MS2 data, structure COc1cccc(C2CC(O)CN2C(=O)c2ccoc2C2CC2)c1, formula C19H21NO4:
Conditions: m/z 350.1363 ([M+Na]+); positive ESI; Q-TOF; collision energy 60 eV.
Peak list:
high (over 30%) at m/z 79.055 [C6H7+]	120.082 [C8H10N+].
mid (5 to 30%) at m/z 207.053.
Ion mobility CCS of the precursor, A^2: 186.4
